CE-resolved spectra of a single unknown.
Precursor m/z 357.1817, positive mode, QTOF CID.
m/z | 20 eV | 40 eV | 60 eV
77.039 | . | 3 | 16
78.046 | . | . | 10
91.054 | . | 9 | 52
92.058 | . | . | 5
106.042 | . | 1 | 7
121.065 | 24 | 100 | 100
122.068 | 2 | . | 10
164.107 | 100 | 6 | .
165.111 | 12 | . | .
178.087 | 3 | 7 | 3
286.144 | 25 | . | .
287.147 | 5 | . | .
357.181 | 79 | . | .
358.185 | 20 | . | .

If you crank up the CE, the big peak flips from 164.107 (C10H14NO+) to 121.065 (C8H9O+).
ADDUCT: [M+H]+
FORMULA: C20H24N2O4
NAME: N-(3,4-dihydro-2H-1,5-benzodioxepin-7-yl)-2-{[(3-methoxyphenyl)methyl](methyl)amino}acetamide
SMILES: COc1cccc(CN(C)CC(=O)Nc2ccc3c(c2)OCCCO3)c1
